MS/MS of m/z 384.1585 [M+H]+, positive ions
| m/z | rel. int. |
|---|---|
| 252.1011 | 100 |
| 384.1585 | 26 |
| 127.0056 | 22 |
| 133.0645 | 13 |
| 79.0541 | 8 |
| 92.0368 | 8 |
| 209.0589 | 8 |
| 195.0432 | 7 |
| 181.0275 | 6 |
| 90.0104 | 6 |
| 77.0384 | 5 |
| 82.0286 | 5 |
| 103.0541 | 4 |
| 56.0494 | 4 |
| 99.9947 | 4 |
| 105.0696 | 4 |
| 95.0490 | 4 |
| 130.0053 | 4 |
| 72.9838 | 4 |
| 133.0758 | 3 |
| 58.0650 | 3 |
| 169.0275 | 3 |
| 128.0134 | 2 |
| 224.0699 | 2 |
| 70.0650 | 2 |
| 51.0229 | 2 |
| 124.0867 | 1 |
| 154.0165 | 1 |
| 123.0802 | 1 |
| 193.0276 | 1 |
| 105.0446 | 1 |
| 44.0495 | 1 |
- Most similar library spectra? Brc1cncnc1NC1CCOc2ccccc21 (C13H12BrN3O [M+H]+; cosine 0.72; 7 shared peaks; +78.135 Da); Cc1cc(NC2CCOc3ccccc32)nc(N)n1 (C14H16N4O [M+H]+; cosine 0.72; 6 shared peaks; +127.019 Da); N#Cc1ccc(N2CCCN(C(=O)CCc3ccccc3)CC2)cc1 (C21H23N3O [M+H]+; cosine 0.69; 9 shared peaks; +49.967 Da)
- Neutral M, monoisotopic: 383.1513
- Which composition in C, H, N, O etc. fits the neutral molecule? C20H22ClN5O
- Which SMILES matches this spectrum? C1CCN(C(=O)CCc2ccccc2)CCN1c1nnc2ccc(Cl)cn12
- What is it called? 1-(4-{6-CHLORO-[1,2,4]TRIAZOLO[4,3-A]PYRIDIN-3-YL}-1,4-DIAZEPAN-1-YL)-3-PHENYLPROPAN-1-ONE
- Instrument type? Orbitrap ID-X, MSn scans merged into one pseudo-MS2
- Which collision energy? stepped or merged NCE 20/30/40/45/60
